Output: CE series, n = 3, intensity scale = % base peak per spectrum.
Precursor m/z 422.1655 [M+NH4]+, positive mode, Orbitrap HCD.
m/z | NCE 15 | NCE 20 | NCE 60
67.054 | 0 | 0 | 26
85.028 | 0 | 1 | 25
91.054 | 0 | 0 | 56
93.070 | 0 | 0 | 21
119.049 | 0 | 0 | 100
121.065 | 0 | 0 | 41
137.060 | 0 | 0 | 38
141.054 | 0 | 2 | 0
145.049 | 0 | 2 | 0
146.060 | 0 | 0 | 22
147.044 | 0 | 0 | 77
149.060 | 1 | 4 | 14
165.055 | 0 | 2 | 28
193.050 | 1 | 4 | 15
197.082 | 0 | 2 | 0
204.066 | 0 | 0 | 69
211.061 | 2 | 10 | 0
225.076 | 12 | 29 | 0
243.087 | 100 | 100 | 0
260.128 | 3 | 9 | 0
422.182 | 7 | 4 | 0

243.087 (C11H15O6+) rules the low-energy spectrum, and 119.049 (C8H7O+) rules the high-energy one.
Question: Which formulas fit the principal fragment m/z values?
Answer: 243.087 C11H15O6+; 225.076 C11H13O5+; 193.050 C10H9O4+; 165.055 C9H9O3+; 149.060 C9H9O2+; 147.044 C9H7O2+; 137.060 C8H9O2+; 121.065 C8H9O+
Question: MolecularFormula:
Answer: C17H24O11
Question: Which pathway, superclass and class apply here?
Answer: Terpenoids; Monoterpenoids; Iridoids monoterpenoids
Question: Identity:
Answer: 11-Methylforsythide
Question: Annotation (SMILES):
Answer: COC(=O)C1=COC(OC2OC(CO)C(O)C(O)C2O)C2C(C(=O)O)CCC12
Question: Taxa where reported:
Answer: Forsythia europaea
